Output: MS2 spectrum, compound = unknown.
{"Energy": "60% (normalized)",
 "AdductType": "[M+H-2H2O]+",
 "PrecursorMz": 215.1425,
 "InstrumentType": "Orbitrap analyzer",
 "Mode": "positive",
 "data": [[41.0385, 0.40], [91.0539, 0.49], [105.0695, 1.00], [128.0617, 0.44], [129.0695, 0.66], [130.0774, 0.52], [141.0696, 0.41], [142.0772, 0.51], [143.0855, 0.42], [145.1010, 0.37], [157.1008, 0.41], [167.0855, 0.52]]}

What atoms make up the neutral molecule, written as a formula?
C15H22O3
Superclass/class:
Lipids and lipid-like molecules / Prenol lipids
Enter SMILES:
CC1=CC(=O)C(=C(C)C)CC2(O)C1CCC2(C)O
Record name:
Procurcumadiol
Genus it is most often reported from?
Curcuma
